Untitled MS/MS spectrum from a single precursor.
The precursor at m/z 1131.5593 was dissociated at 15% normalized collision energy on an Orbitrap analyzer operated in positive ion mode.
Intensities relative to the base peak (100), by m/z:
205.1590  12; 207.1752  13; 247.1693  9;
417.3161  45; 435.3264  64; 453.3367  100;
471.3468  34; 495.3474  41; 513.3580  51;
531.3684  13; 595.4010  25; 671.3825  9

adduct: [M+H]+
neutral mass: 1130.5509
precursor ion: C55H87O24+
fragments: 595.4010 C37H55O6+; 531.3684 C32H51O6+; 513.3580 C32H49O5+; 495.3474 C32H47O4+; 471.3468 C30H47O4+
formula: C55H86O24
rdbe: 13
class: Prenol lipids / Terpene glycosides
np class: Terpenoids / Triterpenoids
groups: carboxylic acid; ester; alcohol; glycoside
smiles: CC=C(C)C(=O)OC1C(O)C2(COC(C)=O)C(O)CC3(C)C(=CCC4C5(C)CCC(OC6OC(C(=O)O)C(OC7OC(CO)C(O)C(O)C7O)C(O)C6OC6OC(CO)C(O)C(O)C6O)C(C)(CO)C5CCC43C)C2CC1(C)C
